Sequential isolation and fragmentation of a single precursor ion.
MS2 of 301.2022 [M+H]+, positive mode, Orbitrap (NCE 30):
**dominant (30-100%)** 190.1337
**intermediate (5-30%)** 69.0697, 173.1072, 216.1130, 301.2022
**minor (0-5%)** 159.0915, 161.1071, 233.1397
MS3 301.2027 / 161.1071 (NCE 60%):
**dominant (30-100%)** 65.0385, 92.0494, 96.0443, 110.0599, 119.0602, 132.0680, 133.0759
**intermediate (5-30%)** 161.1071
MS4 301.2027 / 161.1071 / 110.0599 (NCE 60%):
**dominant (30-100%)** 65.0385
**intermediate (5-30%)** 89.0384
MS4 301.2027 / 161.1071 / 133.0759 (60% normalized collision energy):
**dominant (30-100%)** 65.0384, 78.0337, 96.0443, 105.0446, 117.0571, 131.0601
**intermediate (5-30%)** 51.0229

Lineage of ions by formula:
C17H25N4O+, minus C7H12N2O gives C10H13N2+, minus C2H4 gives C8H9N2+
Determine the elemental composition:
C17H24N4O
Structure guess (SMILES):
CC(NC(=O)N1Cc2cccnc2N2CCCC2C1)C1CC1
